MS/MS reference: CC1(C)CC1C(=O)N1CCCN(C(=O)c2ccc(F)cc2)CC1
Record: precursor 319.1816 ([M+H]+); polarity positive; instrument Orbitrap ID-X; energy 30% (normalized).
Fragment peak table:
97.065:999[C6H9O+] 223.124:638[C12H16FN2O+] 123.024:157[C7H4FO+] 180.082:144[C10H11FNO+] 69.070:64[C5H9+] 319.181:34[C18H24FN2O2+] 79.054:26[C6H7+]
